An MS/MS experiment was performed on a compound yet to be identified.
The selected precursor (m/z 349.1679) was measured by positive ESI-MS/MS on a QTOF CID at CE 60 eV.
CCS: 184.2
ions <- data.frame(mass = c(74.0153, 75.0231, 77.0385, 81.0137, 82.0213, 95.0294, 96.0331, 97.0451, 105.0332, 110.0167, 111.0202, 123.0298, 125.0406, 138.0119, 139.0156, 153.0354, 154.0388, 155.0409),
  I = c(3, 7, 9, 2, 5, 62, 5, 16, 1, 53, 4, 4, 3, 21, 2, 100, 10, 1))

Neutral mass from [M+H]+: 349.1679 - 1.0073 = 348.1606 Da.
Entry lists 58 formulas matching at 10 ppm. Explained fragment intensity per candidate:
C14H22F2N4O4 -0.8 ppm, 97%
C15H26FN2O4P -2.3 ppm, 100%
C17H21FN4O3 +2.5 ppm, 100%
Tie-break: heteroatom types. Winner C17H21FN4O3 (+2.5 ppm, RDBE 9); runner-up C15H26FN2O4P needs more element kinds.
Taking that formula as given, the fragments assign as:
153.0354 C8H6FO2+, loss of C9H16N4O
125.0406 C7H6FO+, loss of C10H16N4O2
97.0451 C6H6F+, loss of C11H16N4O3
95.0294 C6H4F+, loss of C11H18N4O3
82.0213 C5H3F+, loss of C12H19N4O3
77.0385 C6H5+, loss of C11H17FN4O3; phenyl
75.0231 C6H3+, loss of C11H19FN4O3
Candidate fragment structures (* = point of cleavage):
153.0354 *C(=O)c1cc(F)ccc1OC
125.0406 *c1cc(F)ccc1OC
97.0451 *c1ccc(F)cc1*
95.0294 *c1ccc(F)cc1*
Taken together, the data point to CCc1nc(CN2CCN(C(=O)c3cc(F)ccc3OC)CC2)no1 (C17H21FN4O3).
